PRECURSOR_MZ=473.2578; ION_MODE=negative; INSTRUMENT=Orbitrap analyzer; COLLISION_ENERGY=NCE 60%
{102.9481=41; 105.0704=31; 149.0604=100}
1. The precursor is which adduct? [M+Cl]-
2. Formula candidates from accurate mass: C27H38N2O3 (+0.4 ppm), C22H41F3N2OS (-1.8 ppm), C23H42F3O2P (+2.2 ppm), C17H39FN8O2S (-3.8 ppm); 27 CHNOPSFCl formulas within 5 ppm
3. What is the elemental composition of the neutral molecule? C27H38N2O3
4. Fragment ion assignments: 149.0604 C9H9O2-; 105.0704 C8H9-
5. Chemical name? Veledimex
6. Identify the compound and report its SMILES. CCCC(N(NC(=O)c1cccc(OC)c1CC)C(=O)c1cc(C)cc(C)c1)C(C)(C)C
